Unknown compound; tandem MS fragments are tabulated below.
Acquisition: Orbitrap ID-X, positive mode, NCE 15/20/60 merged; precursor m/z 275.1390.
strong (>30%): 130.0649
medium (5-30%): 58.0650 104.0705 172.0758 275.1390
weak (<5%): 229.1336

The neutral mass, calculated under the [M+H]+ assumption, is 275.1390 - 1.0073 = 274.1317 Da.
A 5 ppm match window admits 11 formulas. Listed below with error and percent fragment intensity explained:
C15H18N2O3 -0.1 ppm, 100%
C7H20ClFN6O2 -1.1 ppm, 37%
C10H19ClN6O +3.1 ppm, 21%
C9H19N6O2P +3.7 ppm, 34%
C12H19FN2O4 -4.2 ppm, 20%
Best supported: C15H18N2O3, mass error -0.1 ppm, RDBE 8.
Key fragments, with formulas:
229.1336 C14H17N2O+, loss of formic acid (or H2O + CO) (CH2O2)
172.0758 C11H10NO+, loss of C4H9NO2
130.0649 C9H8N+, loss of C6H11NO3; indolylmethyl (quinolinium)
104.0705 C4H10NO2+, loss of C11H9NO
58.0650 C3H8N+, loss of C12H11NO3
Structural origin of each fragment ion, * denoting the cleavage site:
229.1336 *C(CC)NC(=O)CCc1c[nH]c2ccccc12
172.0758 *C(=O)CCc1c[nH]c2ccccc12
130.0649 *Cc1c[nH]c2ccccc12
104.0705 *NC(CC)C(=O)O
Confirmed: CCC(NC(=O)CCc1c[nH]c2ccccc12)C(=O)O (C15H18N2O3).
